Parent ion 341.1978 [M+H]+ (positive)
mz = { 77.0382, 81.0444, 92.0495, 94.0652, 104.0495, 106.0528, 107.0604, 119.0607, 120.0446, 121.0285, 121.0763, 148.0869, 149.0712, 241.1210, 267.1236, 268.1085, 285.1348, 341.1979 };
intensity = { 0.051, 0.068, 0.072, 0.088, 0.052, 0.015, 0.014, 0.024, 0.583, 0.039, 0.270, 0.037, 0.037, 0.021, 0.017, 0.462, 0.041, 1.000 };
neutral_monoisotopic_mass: 340.1899. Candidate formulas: C19H24N4O2 (+1.8 ppm), C18H29ClN2O2 (-3.6 ppm), C14H24F4N4O (+5.6 ppm); 37 CHNOPSFCl formulas within 10 ppm. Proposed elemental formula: C19H24N4O2. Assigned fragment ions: 268.1085 C15H14N3O2+; 121.0763 C7H9N2+; 120.0446 C7H6NO+; 104.0495 C7H6N+; 94.0652 C6H8N+; 92.0495 C6H6N+; 81.0444 C4H5N2+; 77.0382 C6H5+. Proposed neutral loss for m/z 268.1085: C4H11N. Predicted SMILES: CCC(C)NC(=O)c1ccc(NC(=O)C2CCn3cncc3C2)cc1. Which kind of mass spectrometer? Bruker timsTOF Pro 2. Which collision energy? stepped 20/40/60 eV. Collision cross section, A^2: 201.0.
